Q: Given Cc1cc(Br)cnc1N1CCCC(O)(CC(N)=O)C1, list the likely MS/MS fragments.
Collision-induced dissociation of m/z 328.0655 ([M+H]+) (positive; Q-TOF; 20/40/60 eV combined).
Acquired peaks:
90.035	5	C6H4N+
91.042	7	C6H5N+
169.960	24	C6H5BrN+
185.979	5	C6H7BrN2+
186.987	15	C6H8BrN2+
198.987	51	C7H8BrN2+
222.987	5	C9H8BrN2+
237.003	5	C10H10BrN2+
249.003	5	C11H10BrN2+
265.034	100	C12H14BrN2+
267.037	12
269.030	8	C11H14BrN2O+
293.029	8	C13H14BrN2O+
310.055	64	C13H17BrN3O+
328.066	62	C13H19BrN3O2+
